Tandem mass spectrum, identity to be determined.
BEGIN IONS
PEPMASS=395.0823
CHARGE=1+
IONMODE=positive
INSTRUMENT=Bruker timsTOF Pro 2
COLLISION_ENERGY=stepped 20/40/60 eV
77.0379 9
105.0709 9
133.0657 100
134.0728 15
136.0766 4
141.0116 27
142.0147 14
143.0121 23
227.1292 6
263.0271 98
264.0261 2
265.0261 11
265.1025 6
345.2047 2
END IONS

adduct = [M+H]+
formula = C18H19ClN2O4S
rdbe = 10
groups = urea; benzene ring; aryl chloride
smiles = CC1Oc2ccccc2C1NC(=O)NCc1ccc(S(C)(=O)=O)c(Cl)c1
name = 1-[(3-chloro-4-methanesulfonylphenyl)methyl]-3-(2-methyl-2,3-dihydro-1-benzofuran-3-yl)urea
